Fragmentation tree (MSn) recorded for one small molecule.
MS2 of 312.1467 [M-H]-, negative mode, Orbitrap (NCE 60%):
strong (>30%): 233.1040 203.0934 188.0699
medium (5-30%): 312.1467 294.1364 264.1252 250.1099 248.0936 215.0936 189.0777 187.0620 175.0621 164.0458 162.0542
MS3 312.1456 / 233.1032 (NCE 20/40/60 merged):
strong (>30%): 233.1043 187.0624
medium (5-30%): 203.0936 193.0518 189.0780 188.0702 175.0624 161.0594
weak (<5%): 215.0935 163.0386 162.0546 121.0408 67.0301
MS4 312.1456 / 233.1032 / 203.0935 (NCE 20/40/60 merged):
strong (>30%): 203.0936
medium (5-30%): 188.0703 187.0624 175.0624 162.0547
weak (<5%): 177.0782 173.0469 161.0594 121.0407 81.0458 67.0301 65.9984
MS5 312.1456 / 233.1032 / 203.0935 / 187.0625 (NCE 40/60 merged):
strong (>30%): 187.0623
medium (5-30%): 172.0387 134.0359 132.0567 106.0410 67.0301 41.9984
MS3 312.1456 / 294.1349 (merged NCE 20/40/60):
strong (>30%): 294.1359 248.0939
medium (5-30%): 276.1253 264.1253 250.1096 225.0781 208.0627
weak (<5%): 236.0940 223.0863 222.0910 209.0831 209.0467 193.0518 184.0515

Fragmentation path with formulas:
C16H18N5O2-, minus C5H5N gives C11H13N4O2-, minus CH2O gives C10H11N4O-, minus CH4 gives C9H7N4O-
C16H18N5O2-, minus H2O gives C16H16N5O-
FORMULA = C16H19N5O2
SMILES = c1(N2CCOCC2)nc(C)c(NC(=O)c2ccncc2)c(C)n1
